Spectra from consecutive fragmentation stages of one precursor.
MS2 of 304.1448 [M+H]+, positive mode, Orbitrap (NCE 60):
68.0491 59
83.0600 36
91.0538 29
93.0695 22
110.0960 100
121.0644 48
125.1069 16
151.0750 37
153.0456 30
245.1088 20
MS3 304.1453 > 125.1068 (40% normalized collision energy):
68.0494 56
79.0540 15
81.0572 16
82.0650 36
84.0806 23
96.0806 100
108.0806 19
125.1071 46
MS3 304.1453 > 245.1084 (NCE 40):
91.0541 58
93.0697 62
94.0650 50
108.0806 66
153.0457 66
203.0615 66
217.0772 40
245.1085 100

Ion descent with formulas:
C16H19FN3O2+ -(C9H6FNO2)-> C7H13N2+
C16H19FN3O2+ -(C2H5NO)-> C14H14FN2O+
FORMULA	C16H18FN3O2
SMILES	c1(F)ccc2nc(N3C(C)CC4CN(C(C)=O)CC43)oc2c1
